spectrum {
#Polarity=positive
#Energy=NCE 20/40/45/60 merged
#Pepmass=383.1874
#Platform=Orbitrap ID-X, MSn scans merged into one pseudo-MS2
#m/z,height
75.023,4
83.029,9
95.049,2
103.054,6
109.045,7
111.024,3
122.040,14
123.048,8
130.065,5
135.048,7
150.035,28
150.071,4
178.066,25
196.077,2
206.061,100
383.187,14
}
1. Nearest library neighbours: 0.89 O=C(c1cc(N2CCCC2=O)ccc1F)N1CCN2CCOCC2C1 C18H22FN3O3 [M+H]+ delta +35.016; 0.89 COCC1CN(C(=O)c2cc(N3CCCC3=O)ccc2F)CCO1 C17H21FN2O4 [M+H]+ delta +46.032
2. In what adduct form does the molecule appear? [M+H]+
3. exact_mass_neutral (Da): 382.1805
4. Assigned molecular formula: C21H23FN4O2
5. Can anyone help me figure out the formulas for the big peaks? 206.061 C11H9FNO2+, 178.066 C10H9FNO+, 150.035 C8H5FNO+, 123.048 C7H6FN+, 122.040 C7H5FN+
6. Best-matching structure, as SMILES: Cc1ccncc1N1CCN(C(=O)c2cc(N3CCCC3=O)ccc2F)CC1
7. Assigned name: 1-{4-fluoro-3-[4-(4-methylpyridin-3-yl)piperazine-1-carbonyl]phenyl}pyrrolidin-2-one
